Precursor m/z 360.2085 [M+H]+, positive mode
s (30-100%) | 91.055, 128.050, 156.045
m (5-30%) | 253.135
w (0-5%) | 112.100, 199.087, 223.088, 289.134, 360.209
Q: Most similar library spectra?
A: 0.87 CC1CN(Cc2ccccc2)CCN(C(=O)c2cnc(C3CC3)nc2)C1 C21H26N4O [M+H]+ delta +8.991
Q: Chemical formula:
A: C23H25N3O
Q: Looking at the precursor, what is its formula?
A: C23H26N3O+
Q: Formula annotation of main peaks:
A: 156.045 C10H6NO+; 128.050 C9H6N+; 91.055 C7H7+
Q: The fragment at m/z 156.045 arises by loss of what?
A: C13H20N2
Q: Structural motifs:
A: amide; tertiary amine; benzene ring; pyridine; piperazine
Q: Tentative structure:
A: CCC1CN(C(=O)c2cncc3ccccc23)CCN1Cc1ccccc1
Q: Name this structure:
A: 4-(4-benzyl-3-ethylpiperazine-1-carbonyl)isoquinoline
Q: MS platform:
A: Bruker timsTOF Pro 2
Q: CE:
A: 40 eV
Q: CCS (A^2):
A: 192.0
